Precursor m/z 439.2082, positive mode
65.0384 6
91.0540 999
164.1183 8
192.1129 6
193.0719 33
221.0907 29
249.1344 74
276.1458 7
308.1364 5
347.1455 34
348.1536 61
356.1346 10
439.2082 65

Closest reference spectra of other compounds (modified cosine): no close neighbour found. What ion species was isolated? [M+H]+. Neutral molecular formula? C22H26N6O4. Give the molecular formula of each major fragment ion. 348.1536 C15H20N6O4+, 347.1455 C15H19N6O4+, 193.0719 C8H9N4O2+, 91.0540 C7H7+. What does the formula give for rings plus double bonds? 13. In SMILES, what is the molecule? Cn1c(=O)c2c(nc3n2CC(C(C)(C)C)=NN3CC(=O)OCc2ccccc2)n(C)c1=O. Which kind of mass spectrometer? Orbitrap ID-X. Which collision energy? NCE 30%.
